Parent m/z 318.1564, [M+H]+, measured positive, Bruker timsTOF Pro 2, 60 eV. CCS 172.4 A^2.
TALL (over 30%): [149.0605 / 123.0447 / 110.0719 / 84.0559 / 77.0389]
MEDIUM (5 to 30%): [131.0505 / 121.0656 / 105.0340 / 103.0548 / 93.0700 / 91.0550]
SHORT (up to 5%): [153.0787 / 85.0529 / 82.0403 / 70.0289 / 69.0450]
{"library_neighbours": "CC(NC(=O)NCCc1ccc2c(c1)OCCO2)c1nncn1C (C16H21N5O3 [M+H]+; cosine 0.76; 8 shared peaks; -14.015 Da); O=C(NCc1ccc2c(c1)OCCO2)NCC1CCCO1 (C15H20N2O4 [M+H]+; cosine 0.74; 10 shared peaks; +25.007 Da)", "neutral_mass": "317.1488", "formula": "C15H19N5O3", "precursor_ion": "C15H20N5O3+", "fragments": "149.0605 C9H9O2+; 110.0719 C5H8N3+; 84.0559 C3H6N3+", "smiles": "CC(NC(=O)NCc1ccc2c(c1)OCCO2)c1nncn1C", "name": "1-[(2,3-dihydro-1,4-benzodioxin-6-yl)methyl]-3-[1-(4-methyl-4H-1,2,4-triazol-3-yl)ethyl]urea"}
